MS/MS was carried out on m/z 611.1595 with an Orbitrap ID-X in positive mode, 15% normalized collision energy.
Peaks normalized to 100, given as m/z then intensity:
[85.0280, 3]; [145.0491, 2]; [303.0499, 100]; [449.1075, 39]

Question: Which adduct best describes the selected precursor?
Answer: [M+H]+
Question: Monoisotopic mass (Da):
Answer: 610.1534
Question: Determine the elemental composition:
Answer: C27H30O16
Question: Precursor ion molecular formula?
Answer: C27H31O16+
Question: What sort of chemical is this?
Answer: Flavonoids
Question: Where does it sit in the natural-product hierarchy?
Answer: Shikimates and Phenylpropanoids > Flavonoids
Question: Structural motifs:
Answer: phenol; alcohol; glycoside; benzene ring
Question: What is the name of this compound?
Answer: Sinocrassoside C1
Question: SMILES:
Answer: CC1OC(Oc2cc(O)c3c(=O)c(OC4OC(CO)C(O)C(O)C4O)c(-c4ccc(O)cc4)oc3c2O)C(O)C(O)C1O
Question: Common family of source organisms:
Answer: Crassulaceae
